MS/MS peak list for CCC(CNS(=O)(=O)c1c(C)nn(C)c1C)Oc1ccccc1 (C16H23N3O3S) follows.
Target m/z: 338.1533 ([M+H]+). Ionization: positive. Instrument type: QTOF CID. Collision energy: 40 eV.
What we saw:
**DOMINANT (above 30% of base peak)** 173.0384, 188.0494
**INTERMEDIATE (5-30%)** 109.0768 [C6H9N2+], 110.0847 [C6H10N2+], 111.0922 [C6H11N2+], 125.0717, 171.0229, 189.0570
**MINOR (below 5%)** 244.1120 [C10H18N3O2S+]
